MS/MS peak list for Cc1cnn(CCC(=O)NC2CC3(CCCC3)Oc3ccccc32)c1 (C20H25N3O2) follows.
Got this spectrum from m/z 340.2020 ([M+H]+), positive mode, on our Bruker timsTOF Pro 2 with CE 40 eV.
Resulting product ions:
0-5%:
69.071,77.040,79.055,93.070,117.070,121.066
5-30%:
83.061,91.055,119.050,131.050,133.065,137.072,159.081
30-100%:
107.050,145.065,187.113
CCS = 190.8
